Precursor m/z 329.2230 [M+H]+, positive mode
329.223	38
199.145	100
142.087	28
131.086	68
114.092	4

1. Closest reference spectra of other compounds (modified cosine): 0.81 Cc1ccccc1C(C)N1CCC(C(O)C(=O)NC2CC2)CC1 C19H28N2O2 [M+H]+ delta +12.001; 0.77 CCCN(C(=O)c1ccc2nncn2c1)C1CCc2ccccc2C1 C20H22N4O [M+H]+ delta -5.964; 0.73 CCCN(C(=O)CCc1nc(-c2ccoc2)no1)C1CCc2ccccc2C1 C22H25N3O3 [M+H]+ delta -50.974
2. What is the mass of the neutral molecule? 328.2151
3. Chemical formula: C20H28N2O2
4. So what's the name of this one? N-cyclopropyl-2-hydroxy-2-[1-(1,2,3,4-tetrahydronaphthalen-1-yl)piperidin-4-yl]acetamide
5. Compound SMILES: O=C(NC1CC1)C(O)C1CCN(C2CCCc3ccccc32)CC1
6. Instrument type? Bruker timsTOF Pro 2
7. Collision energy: 20 eV
8. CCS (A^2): 177.4
